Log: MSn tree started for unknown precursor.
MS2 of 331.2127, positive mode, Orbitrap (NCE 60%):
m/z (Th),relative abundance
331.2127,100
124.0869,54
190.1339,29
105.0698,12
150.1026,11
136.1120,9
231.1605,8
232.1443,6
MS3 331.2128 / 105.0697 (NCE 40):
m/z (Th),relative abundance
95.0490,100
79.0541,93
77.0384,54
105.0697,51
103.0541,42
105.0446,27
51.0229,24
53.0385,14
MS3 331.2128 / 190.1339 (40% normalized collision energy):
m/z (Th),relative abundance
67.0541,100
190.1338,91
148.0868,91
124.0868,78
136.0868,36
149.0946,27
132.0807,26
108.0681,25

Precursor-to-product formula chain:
C18H27N4O2+, minus C10H18N4O2 gives C8H9+
C18H27N4O2+, minus C7H11NO2 gives C11H16N3+
Q: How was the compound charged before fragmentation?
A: [M+H]+
Q: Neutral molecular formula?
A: C18H26N4O2
Q: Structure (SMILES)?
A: c1(C)nc(C)cc(N2C3CCC2CC2(C3)CN(C)C(=O)C(C)O2)n1
